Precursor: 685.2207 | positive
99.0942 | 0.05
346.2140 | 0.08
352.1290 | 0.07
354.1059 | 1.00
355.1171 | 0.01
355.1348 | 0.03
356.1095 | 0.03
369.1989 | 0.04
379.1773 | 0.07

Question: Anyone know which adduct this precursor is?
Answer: [2M+Na]+
Question: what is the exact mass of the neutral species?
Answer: 331.1168
Question: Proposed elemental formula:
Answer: C16H17N3O5
Question: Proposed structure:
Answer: Cc1nc(-c2cccc(C(=O)N3CCOC(CC(=O)O)C3)c2)no1
Question: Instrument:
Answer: Bruker timsTOF Pro 2
Question: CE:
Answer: stepped 20/40/60 eV
